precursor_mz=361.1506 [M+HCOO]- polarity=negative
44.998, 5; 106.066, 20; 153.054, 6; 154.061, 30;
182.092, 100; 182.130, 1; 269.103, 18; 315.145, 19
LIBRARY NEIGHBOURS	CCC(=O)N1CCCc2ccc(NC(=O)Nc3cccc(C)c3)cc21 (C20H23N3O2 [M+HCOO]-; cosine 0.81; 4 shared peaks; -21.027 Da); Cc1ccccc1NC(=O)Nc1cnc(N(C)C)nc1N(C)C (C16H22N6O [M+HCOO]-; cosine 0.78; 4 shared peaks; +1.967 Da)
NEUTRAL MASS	316.1535
CANDIDATE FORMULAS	C15H24O7 (+0.6 ppm), C11H21ClN8O (-0.9 ppm), C12H25FO8 (-3.0 ppm), C16H20N4O3 (-3.6 ppm); 21 CHNOPSFCl formulas within 5 ppm
FORMULA	C16H20N4O3
PRECURSOR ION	C17H21N4O5-
FRAGMENTS	182.092 C8H12N3O2-, 154.061 C6H8N3O2-, 106.066 C7H8N-
SMILES	CCOc1ncc(NC(=O)Nc2ccccc2C)c(OCC)n1
INSTRUMENT	Orbitrap ID-X
COLLISION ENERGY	NCE 20%
